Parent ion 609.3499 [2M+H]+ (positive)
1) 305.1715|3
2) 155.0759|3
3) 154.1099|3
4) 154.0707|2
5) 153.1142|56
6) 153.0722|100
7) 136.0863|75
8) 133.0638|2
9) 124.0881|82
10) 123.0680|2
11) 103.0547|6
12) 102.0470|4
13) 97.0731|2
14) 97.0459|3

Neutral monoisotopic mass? 304.1699
What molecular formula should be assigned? C16H21FN4O
Identify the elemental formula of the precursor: C32H43F2N8O2+
Assigned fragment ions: 136.0863 C7H10N3+; 103.0547 C8H7+
Enter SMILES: COc1cccc(F)c1C(C)NCc1nnc(C2CC2)n1C
Instrument: Bruker timsTOF Pro 2
CE: 60 eV
CCS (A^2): 242.3
